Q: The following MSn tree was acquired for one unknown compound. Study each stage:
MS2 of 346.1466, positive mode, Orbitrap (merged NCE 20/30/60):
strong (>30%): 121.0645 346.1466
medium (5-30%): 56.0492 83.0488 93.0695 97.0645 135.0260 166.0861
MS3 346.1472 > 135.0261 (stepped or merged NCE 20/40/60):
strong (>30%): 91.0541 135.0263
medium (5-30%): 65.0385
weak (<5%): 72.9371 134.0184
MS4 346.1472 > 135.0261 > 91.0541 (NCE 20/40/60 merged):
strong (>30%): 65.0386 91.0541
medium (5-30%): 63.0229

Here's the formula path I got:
C19H24NO3S+ -(C11H17NO3)-> C8H7S+ -(CS)-> C7H7+
{"adduct": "[M+H]+", "formula": "C19H23NO3S", "smiles": "CC(Oc1ccccc1)C(=O)NCC1(c2cccs2)CCOCC1"}
